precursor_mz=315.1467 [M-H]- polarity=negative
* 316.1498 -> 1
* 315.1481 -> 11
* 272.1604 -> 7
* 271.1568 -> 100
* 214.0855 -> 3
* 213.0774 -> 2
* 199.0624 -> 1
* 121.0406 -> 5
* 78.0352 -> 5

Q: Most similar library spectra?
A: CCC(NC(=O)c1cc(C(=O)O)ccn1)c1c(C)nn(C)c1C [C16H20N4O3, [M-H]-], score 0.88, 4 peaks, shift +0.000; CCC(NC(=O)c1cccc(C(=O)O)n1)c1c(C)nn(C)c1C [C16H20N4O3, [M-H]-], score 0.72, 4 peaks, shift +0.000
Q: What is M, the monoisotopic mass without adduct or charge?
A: 316.1535
Q: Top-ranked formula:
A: C16H20N4O3
Q: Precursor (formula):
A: C16H19N4O3-
Q: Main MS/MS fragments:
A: 271.1568 C15H19N4O-; 121.0406 C6H5N2O-; 78.0352 C5H4N-
Q: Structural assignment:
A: CC(C)(C)C(NC(=O)c1cccc(C(=O)O)n1)c1cnn(C)c1
Q: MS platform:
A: Bruker timsTOF Pro 2
Q: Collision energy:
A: stepped 20/40/60 eV
Q: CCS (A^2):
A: 178.9
